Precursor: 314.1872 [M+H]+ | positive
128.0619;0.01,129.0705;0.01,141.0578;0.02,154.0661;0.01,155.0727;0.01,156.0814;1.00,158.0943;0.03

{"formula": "C18H23N3O2", "fragments": "156.0814 C11H10N+", "rdbe": "9", "smiles": "Cc1ccc2cc(CN3CCCC(O)(CC(N)=O)C3)ccc2n1", "name": "2-{3-hydroxy-1-[(2-methylquinolin-6-yl)methyl]piperidin-3-yl}acetamide", "instrument": "Bruker timsTOF Pro 2", "collision_energy": "40 eV", "ccs": "178.5"}
